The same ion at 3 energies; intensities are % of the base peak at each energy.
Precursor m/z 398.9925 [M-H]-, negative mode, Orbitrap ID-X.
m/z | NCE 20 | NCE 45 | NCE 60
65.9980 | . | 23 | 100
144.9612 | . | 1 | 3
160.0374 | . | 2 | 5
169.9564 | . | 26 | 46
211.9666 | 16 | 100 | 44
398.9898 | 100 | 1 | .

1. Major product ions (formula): 211.9666 C9H4Cl2NO-, 65.9980 C3NO-
2. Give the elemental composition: C17H9Cl2F3N2O2
3. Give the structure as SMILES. c1(Cl)cc(Cl)cc(C(O)=C(C#N)C(=O)Nc2ccc(C(F)(F)F)cc2)c1
4. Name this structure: TPC2-A1-N
